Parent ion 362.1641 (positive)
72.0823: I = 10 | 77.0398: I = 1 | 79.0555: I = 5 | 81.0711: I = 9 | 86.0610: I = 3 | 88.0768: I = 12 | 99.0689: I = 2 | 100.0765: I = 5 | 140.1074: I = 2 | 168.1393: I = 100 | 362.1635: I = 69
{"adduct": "[M+H]+", "candidate_formulas": "C10H26ClFN7O2P (+2.8 ppm), C19H24ClN3O2 (+3.1 ppm), C22H20FN3O (-6.1 ppm); 68 CHNOPSFCl formulas within 10 ppm", "formula": "C19H24ClN3O2", "fragments": "168.1393 C10H18NO+, 100.0765 C5H10NO+, 88.0768 C4H10NO+, 81.0711 C6H9+, 79.0555 C6H7+, 72.0823 C4H10N+", "smiles": "N#Cc1ccc(NC(=O)CCN2CCOCC(C3CCC3)C2)cc1Cl", "name": "N-(3-chloro-4-cyanophenyl)-3-(6-cyclobutyl-1,4-oxazepan-4-yl)propanamide", "instrument": "Bruker timsTOF Pro 2", "collision_energy": "20/40/60 eV combined", "ccs": "195.6"}
